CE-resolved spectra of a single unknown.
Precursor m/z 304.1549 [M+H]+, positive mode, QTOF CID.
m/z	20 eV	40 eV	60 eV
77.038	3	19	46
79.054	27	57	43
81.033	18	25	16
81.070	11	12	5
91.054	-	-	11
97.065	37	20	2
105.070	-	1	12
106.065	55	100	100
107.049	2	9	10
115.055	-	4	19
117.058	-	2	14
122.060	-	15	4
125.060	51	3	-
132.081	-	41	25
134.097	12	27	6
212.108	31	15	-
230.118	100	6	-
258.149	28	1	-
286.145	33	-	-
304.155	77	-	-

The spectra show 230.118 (C14H16NO2+) as the strongest signal at low energy, with 106.065 (C7H8N+) taking its place at high energy.
Annotated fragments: 286.145 C17H20NO3+, 258.149 C16H20NO2+, 230.118 C14H16NO2+, 212.108 C14H14NO+, 134.097 C9H12N+, 132.081 C9H10N+, 125.060 C7H9O2+, 122.060 C7H8NO+
Elemental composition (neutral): C17H21NO4
Structure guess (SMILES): CC(Cc1ccc(NC(=O)C2CC3CCC2O3)cc1)C(=O)O
Putative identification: 2-methyl-3-(4-{7-oxabicyclo[2.2.1]heptane-2-amido}phenyl)propanoic acid
